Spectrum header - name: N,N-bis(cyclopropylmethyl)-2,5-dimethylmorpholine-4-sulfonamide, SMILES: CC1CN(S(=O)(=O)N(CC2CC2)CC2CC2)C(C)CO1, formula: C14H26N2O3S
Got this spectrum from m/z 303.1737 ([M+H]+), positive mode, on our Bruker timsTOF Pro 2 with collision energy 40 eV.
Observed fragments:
70.0654	100	C4H8N+
112.0761	71	C6H10NO+
84.0810	46	C5H10N+
114.0920	46	C6H12NO+
98.0974	42	C6H12N+
100.0761	41	C5H10NO+
134.0281	27	C4H8NO2S+
128.1071	26
178.0538	17	C6H12NO3S+
116.1075	13	C6H14NO+
82.0650	12	C5H8N+
96.0816	11	C6H10N+
68.0494	11	C4H6N+
94.0663	9	C6H8N+
84.0447	8	C4H6NO+
134.0241	4
CCS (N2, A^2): 163.7
